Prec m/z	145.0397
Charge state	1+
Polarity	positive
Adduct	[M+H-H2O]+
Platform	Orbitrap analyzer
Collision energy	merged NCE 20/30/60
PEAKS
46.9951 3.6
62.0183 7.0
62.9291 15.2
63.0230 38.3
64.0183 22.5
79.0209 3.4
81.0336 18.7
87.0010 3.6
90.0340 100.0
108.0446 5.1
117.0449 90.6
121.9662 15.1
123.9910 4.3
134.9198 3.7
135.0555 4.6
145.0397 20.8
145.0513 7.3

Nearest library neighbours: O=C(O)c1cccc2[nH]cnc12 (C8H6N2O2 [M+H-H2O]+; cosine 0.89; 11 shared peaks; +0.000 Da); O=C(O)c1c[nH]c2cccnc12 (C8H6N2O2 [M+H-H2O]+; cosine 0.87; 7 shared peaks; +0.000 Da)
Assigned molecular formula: C8H6N2O2
Major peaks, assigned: 117.0449 C7H5N2+
Name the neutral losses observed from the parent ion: CO (carbon monoxide) to 117.0449
Q: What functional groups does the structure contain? carboxylic acid; benzene ring; pyrazole
Candidate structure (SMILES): O=C(O)c1cccc2cn[nH]c12
Record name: 1H-Indazole-7-carboxylic acid
